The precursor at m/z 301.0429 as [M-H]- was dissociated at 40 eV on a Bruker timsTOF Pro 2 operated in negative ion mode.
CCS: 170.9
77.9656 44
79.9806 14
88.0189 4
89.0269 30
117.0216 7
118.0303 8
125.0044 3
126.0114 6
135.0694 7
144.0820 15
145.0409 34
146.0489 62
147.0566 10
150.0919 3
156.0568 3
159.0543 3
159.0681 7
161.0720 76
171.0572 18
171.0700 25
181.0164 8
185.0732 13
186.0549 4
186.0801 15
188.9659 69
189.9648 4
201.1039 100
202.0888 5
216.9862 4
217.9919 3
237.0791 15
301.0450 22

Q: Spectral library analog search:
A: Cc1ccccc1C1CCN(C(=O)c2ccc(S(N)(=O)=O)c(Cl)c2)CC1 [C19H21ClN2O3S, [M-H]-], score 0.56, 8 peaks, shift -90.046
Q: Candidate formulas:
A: C12H15ClN2O3S (+3.3 ppm), C18H10N2OS (-4.0 ppm), C10H11FN4O4S (+5.5 ppm), C10H14F3O5P (-9.7 ppm); 68 CHNOPSFCl formulas within 10 ppm
Q: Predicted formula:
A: C12H15ClN2O3S
Q: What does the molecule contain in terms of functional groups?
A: amide, sulfonamide, benzene ring, aryl chloride
Q: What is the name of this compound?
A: 2-chloro-N-methyl-N-(2-methylprop-2-en-1-yl)-4-sulfamoylbenzamide
Q: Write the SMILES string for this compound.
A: C=C(C)CN(C)C(=O)c1ccc(S(N)(=O)=O)cc1Cl
